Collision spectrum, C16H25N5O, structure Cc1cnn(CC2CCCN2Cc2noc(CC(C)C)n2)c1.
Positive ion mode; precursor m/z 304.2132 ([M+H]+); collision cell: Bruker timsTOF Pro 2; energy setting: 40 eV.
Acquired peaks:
222.1605 40 C12H20N3O+
178.1345 23 C10H16N3+
138.1030 171 C7H12N3+
96.0811 999 C6H10N+
94.0655 40 C6H8N+
84.0809 75 C5H10N+
82.0653 30 C5H8N+
Ion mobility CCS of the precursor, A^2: 176.3
